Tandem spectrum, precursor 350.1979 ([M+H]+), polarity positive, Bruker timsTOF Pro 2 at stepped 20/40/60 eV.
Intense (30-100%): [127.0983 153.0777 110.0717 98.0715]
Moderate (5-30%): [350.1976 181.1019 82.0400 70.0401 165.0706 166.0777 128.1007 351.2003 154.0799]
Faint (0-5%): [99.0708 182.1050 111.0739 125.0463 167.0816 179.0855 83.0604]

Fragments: 181.1019 C14H13+; 165.0706 C13H9+; 153.0777 C6H9N4O+; 127.0983 C5H11N4+; 110.0717 C5H8N3+; 98.0715 C4H8N3+; 82.0400 C3H4N3+; 70.0401 C2H4N3+
Formula: C20H23N5O
Smiles: CCn1cnnc1CNC(=O)NCc1cccc(-c2cccc(C)c2)c1
